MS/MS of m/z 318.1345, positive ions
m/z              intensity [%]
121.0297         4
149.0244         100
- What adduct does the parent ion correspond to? [M+H]+
- Formula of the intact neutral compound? C17H19NO5
- Deduce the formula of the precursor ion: C17H20NO5+
- Give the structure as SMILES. O=C(O)C1CCN(C(=O)c2cccc3c2OCO3)C2CCCC12
- Chemical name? 1-(1,3-dioxaindane-4-carbonyl)-octahydro-1H-cyclopenta[b]pyridine-4-carboxylic acid
- Which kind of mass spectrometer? Bruker timsTOF Pro 2
- Collision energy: 40 eV
- Collision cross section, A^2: 171.0
